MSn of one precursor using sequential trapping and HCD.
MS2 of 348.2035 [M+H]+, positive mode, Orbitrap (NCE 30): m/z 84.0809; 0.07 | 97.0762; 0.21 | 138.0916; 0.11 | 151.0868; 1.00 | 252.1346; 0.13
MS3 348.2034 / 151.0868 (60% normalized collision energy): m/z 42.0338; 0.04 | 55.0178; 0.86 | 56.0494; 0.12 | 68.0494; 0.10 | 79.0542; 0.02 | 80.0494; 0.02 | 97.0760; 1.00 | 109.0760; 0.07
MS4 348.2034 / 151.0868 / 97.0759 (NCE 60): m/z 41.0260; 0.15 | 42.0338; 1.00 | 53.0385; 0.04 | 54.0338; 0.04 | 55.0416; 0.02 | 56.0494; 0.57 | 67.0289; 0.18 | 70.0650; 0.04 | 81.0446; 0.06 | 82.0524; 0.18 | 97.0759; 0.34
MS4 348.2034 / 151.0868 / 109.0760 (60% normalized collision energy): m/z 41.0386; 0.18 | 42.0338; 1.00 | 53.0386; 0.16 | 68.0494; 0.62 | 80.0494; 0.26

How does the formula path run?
C17H26N5O3+, minus C9H15N3O2 gives C8H11N2O+, minus C3H2O gives C5H9N2+
C17H26N5O3+, minus C9H15N3O2 gives C8H11N2O+, minus C2H2O gives C6H9N2+
{"formula": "C17H25N5O3", "name": "3-(3,5-DIMETHYL-1H-PYRAZOL-1-YL)-1-{3-[(3-METHYL-1,2,4-OXADIAZOL-5-YL)METHOXY]PIPERIDIN-1-YL}PROPAN-1-ONE", "smiles": "Cc1cc(C)n(CCC(=O)N2CCCC(OCc3nc(C)no3)C2)n1"}
